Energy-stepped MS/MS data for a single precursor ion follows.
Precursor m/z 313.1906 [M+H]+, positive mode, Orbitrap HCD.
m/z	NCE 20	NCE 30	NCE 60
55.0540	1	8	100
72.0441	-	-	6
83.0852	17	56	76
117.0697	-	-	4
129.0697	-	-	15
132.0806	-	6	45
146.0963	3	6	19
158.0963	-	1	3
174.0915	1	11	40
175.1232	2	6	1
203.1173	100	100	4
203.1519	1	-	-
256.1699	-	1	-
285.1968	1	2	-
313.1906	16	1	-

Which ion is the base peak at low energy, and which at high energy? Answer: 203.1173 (C12H15N2O+) and 55.0540 (C4H7+), respectively.
Q: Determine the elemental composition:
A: C19H24N2O2
Q: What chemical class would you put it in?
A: Tetrahydroisoquinolines
Q: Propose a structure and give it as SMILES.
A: c12ccccc1CCN1C(=O)CN(C(=O)C3CCCCC3)CC21
Q: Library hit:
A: Praziquantel
